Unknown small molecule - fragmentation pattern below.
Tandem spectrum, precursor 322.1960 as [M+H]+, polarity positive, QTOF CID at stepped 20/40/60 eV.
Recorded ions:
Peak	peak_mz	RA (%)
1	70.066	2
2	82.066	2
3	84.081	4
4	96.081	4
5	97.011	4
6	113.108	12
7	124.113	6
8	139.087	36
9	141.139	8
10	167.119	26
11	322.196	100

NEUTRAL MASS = 321.1875
PRECURSOR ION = C17H28N3OS+
FRAGMENTS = 167.119 C9H15N2O+; 141.139 C8H17N2+; 139.087 C7H11N2O+; 124.113 C8H14N+; 113.108 C6H13N2+; 97.011 C5H5S+; 96.081 C6H10N+; 84.081 C5H10N+
DIAGNOSTIC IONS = 70.066 = pyrrolinium (proline/pyrrolidine immonium)
FORMULA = C17H27N3OS
RDBE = 6
SMILES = CC(CNC(=O)N1CCC(N2CCCC2)C1)Cc1cccs1
